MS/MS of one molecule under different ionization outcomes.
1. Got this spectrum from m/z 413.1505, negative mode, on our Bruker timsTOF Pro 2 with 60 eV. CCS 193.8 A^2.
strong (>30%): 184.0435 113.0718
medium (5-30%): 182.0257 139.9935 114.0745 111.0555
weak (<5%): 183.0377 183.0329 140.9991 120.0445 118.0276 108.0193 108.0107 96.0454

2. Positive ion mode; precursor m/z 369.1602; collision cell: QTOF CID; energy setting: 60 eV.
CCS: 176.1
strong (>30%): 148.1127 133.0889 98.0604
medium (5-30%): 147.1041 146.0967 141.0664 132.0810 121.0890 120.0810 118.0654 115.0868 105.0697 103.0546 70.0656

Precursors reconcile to 368.1523 from 413.1505 as [M+HCOO]-; 368.1529 from 369.1602 as [M+H]+.
1. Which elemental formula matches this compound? C16H24N4O4S
2. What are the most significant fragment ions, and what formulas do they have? from the [M+HCOO]- precursor, 184.0435 C8H10NO2S-, 113.0718 C5H9N2O-, 111.0555 C5H7N2O-
3. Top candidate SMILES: CC(NC(=O)NCC1CCC(=O)N1)c1ccc(S(=O)(=O)N(C)C)cc1
